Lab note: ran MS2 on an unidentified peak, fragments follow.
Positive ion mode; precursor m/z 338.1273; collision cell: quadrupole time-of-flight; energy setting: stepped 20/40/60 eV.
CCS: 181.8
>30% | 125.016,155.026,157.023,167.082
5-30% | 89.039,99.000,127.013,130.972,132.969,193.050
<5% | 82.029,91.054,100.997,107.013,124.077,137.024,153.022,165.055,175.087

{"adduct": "[M+H]+", "formula": "C16H20ClN3O3", "rdbe": "8", "groups": "methoxy; urea; benzene ring; aryl chloride", "smiles": "COc1cc(Cl)ccc1CNC(=O)NCc1cc(C(C)C)no1", "name": "1-[(4-chloro-2-methoxyphenyl)methyl]-3-{[3-(propan-2-yl)-1,2-oxazol-5-yl]methyl}urea"}
